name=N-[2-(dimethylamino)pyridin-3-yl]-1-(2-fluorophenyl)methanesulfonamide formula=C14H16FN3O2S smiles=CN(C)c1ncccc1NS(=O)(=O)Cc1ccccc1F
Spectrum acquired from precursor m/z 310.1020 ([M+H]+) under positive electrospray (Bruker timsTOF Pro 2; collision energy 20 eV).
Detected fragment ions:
{"peaks": [[108.0686,61,"C6H8N2+"],[109.0454,12,"C7H6F+"],[136.0878,6],[137.0953,100],[246.1411,17],[310.1028,42,"C14H17FN3O2S+"]]}
